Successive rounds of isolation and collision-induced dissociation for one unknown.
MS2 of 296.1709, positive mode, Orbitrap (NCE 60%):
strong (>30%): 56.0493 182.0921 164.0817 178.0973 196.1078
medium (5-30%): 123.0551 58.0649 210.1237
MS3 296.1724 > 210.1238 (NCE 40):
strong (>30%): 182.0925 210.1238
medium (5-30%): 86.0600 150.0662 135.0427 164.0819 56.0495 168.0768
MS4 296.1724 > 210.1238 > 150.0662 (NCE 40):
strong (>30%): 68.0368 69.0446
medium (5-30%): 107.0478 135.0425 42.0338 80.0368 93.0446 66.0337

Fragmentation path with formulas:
C13H22N5O3+ -(C3H6N2O)-> C10H16N3O2+ -(C3H8O)-> C7H8N3O+
Ion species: [M+H]+. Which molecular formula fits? C13H21N5O3. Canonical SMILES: COCc1nc(OC)cc(N2CCCN(C(N)=O)CC2)n1. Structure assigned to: 4-[6-methoxy-2-(methoxymethyl)pyrimidin-4-yl]-1,4-diazepane-1-carboxamide.
